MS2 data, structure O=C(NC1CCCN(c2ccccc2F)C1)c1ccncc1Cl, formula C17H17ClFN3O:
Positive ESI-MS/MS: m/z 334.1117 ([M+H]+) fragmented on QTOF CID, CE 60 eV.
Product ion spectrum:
mz:84.9843; i:15 | mz:95.0298; i:37 | mz:109.0455; i:16 | mz:111.9956; i:36 | mz:122.0408; i:100 | mz:124.0568; i:26 | mz:136.0568; i:40 | mz:139.9902; i:24 | mz:148.0562; i:15 | mz:150.0721; i:25 | mz:178.1029; i:20
CCS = 180.6
